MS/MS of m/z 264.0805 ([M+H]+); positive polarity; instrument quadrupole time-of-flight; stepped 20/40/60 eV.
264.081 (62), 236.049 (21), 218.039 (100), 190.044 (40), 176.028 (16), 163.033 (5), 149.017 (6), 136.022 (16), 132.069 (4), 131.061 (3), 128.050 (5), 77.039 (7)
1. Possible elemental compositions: C12H13N3O2S (+1.4 ppm), C11H15ClFNO3 (+2.9 ppm), C8H13N3O7 (-8.1 ppm); 29 CHNOPSFCl formulas within 10 ppm
2. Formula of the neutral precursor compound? C12H13N3O2S
3. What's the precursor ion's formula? C12H14N3O2S+
4. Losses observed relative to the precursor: C2H4 (ethylene) to 236.049; C2H6O (ethanol) to 218.039
5. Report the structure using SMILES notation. CCOC(=O)CSc1ncn(-c2ccccc2)n1
